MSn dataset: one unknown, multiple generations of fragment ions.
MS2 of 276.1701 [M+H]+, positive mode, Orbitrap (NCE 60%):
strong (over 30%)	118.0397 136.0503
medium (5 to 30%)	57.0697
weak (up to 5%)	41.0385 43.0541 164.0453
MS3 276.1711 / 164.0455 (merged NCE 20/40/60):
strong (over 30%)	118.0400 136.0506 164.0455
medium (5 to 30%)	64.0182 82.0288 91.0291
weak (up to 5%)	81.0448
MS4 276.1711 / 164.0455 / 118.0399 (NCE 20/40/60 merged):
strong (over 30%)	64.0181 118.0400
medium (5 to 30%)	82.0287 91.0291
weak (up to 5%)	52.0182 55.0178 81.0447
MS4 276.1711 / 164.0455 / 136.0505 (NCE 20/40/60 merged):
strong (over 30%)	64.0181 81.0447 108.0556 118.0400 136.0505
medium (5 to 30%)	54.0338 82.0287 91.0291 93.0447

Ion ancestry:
C15H22N3O2+, minus C8H16 gives C7H6N3O2+, minus CH2O2 gives C6H4N3+
C15H22N3O2+, minus C8H16 gives C7H6N3O2+, minus CO gives C6H6N3O+
Which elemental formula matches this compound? C15H21N3O2
Structure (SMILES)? CCCCC(CC)COC(=O)c1ncnc2[nH]ccc12
